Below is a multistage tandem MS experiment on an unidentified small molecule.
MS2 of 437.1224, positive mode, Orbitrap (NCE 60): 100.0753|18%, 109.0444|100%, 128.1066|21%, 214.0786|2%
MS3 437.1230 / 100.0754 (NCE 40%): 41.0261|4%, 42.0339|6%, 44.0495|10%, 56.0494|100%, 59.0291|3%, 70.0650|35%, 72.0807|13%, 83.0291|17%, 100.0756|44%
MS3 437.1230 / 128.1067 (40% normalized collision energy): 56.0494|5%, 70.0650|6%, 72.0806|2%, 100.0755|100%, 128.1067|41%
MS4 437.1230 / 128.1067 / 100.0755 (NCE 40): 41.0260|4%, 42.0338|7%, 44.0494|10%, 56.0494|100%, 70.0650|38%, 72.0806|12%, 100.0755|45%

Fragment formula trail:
C21H27BrFN2O2+, minus C16H17BrFNO gives C5H10NO+
C21H27BrFN2O2+, minus C14H13BrFNO gives C7H14NO+, minus C2H4 gives C5H10NO+
1. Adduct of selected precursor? [M+H]+
2. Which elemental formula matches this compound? C21H26BrFN2O2
3. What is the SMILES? Fc1ccccc1COc1ccc(Br)cc1CNCCCN1CCOCC1
